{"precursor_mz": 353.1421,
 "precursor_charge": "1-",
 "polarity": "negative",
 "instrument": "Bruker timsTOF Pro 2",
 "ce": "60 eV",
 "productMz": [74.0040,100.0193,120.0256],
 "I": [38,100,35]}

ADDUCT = [M-H]-
NEUTRAL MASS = 354.1492
CANDIDATE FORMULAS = C19H19FN4O2 (+0.5 ppm), C14H28ClN2O4P (+5.2 ppm), C15H25ClF2N2O3 (-7.9 ppm); 66 CHNOPSFCl formulas within 10 ppm
FORMULA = C19H19FN4O2
PRECURSOR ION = C19H18FN4O2-
GROUPS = amide; nitrile; benzene ring; pyrazole; aryl fluoride
SMILES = C(=O)(NC1CCOC1c1cnn(CC2CC2)c1)c1ccc(F)c(C#N)c1
